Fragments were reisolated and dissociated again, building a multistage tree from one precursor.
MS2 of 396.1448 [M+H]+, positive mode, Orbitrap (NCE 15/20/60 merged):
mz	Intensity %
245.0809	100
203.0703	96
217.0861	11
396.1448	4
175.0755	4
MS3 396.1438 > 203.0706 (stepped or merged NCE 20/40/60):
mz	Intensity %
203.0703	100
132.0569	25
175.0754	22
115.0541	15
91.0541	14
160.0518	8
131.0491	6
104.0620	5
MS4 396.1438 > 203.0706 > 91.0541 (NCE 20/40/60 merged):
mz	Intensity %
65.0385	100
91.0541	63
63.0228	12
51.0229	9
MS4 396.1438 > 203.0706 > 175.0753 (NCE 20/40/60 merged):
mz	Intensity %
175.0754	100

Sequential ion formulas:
C22H22NO6+ -(C10H11NO3)-> C12H11O3+ -(C5H4O3)-> C7H7+
C22H22NO6+ -(C10H11NO3)-> C12H11O3+ -(CO)-> C11H11O2+
{"formula": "C22H21NO6", "class": "Carboxylic acids and derivatives", "smiles": "Cc1c(CCC(=O)NC(C(=O)O)c2ccccc2)c(=O)oc2cc(OC)ccc12", "name": "2-[3-(7-METHOXY-4-METHYL-2-OXO-2H-CHROMEN-3-YL)PROPANAMIDO]-2-PHENYLACETIC ACID"}
